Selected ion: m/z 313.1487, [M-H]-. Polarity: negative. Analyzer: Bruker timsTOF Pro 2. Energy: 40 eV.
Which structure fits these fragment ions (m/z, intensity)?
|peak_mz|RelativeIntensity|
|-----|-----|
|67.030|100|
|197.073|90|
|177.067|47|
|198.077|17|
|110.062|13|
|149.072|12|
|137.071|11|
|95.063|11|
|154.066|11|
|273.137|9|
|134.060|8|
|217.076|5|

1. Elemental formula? C14H20F2N4O2
2. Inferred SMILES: CCn1nccc1C(=O)N1CCCCC1C(=O)NCC(F)F
